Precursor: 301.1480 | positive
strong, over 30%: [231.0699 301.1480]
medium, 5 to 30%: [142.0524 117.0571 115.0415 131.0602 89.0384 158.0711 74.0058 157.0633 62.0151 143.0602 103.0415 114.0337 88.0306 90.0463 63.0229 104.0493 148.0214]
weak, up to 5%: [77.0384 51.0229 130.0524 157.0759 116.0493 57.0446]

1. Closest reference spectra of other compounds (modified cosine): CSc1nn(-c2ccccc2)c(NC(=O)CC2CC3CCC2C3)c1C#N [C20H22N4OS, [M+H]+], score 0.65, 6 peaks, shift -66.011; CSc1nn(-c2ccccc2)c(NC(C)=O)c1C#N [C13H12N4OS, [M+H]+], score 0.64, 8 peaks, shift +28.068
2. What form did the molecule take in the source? [M+H]+
3. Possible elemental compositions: C16H20N4S (-0.5 ppm), C14H22FN2O2P (+1.4 ppm), C15H24O4S (+4.0 ppm), C18H21ClN2 (+4.7 ppm); 16 CHNOPSFCl formulas within 5 ppm
4. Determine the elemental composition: C16H20N4S
5. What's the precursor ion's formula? C16H21N4S+
6. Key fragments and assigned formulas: 231.0699 C11H11N4S+, 117.0571 C8H7N+, 115.0415 C8H5N+
7. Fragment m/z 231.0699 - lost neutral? C5H10
8. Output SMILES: c1ccc2[nH]cc(-c3nnc(SCCC(C)C)n3C)c2c1
9. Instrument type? Orbitrap ID-X, MSn scans merged into one pseudo-MS2
10. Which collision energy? stepped or merged NCE 20/40/45/60
